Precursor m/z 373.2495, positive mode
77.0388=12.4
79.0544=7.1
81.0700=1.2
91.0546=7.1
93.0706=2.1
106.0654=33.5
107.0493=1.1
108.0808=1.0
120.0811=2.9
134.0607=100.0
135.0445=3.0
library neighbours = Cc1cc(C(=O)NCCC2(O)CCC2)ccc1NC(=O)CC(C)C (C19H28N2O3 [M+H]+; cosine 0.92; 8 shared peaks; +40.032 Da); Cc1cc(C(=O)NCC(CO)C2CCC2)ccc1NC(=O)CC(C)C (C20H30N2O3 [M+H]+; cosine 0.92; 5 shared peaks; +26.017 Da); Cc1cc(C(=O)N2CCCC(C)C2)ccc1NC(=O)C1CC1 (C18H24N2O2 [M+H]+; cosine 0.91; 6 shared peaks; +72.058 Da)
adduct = [M+H]+
formula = C22H32N2O3
smiles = CCOC1CC2(CCN(C(=O)c3ccc(NC(=O)CC(C)C)c(C)c3)C2)C1
instrument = Bruker timsTOF Pro 2
collision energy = 60 eV
ccs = 209.1
